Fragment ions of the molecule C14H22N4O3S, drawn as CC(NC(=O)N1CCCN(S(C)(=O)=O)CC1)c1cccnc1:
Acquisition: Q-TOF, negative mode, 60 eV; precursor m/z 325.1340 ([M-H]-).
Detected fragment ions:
big peaks [over 30%] at m/z 78.987 [CH3O2S-] 93.997 [CH4NO2S-].
mid-size peaks [5 to 30%] at m/z 63.962 [O2S-] 78.973 [HNO2S-] 104.988 120.010.
small peaks [up to 5%] at m/z 147.023 [C4H7N2O2S-].
CCS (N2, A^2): 173.4
